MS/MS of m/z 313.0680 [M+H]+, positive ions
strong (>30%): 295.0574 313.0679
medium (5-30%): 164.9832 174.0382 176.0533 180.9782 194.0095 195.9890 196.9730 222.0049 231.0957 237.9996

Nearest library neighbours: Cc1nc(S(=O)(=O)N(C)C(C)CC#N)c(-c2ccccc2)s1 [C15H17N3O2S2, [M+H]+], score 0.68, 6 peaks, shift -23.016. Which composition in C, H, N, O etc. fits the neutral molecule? C13H16N2O3S2. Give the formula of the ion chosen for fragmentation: C13H17N2O3S2+. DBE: 7. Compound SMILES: Cc1nc(S(=O)(=O)NCC(C)O)c(-c2ccccc2)s1. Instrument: Bruker timsTOF Pro 2. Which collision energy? 20 eV. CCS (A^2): 166.5.
